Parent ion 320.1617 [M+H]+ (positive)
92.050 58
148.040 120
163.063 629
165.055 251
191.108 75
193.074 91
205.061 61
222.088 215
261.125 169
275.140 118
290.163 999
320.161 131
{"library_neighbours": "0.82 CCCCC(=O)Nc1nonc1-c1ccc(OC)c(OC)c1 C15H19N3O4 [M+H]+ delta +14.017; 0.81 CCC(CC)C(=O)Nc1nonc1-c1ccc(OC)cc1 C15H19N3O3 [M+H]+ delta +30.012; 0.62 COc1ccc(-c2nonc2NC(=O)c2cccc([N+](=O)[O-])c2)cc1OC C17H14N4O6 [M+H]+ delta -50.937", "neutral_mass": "319.1532", "formula": "C16H21N3O4", "fragments": "222.088 C10H12N3O3+, 205.061 C10H9N2O3+", "smiles": "CCC(CC)C(=O)Nc1nonc1-c1ccc(OC)c(OC)c1", "instrument": "Bruker timsTOF Pro 2", "collision_energy": "stepped 20/40/60 eV", "ccs": "176.8"}
